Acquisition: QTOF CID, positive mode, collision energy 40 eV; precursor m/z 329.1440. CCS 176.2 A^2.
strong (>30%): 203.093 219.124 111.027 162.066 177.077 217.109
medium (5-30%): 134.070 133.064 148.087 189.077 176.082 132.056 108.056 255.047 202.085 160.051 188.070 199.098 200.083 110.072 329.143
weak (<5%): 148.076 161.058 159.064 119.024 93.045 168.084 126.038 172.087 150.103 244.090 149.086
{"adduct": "[M+H]+", "formula": "C17H20N4OS", "groups": "amide, pyridine, thiophene", "name": "3-methyl-N-[(3-methylthiophen-2-yl)methyl]-N-(propan-2-yl)-[1,2,4]triazolo[4,3-a]pyridine-6-carboxamide", "smiles": "Cc1ccsc1CN(C(=O)c1ccc2nnc(C)n2c1)C(C)C"}
